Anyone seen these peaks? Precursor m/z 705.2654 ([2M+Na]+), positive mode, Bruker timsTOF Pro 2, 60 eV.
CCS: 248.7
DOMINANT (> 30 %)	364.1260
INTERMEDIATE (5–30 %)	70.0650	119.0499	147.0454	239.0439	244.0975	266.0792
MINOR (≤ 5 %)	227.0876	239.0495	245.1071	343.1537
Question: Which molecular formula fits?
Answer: C18H19N3O4
Question: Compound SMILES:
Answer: CCc1nc(C2CCCN2C(=O)C2Cc3ccccc3C(=O)O2)no1
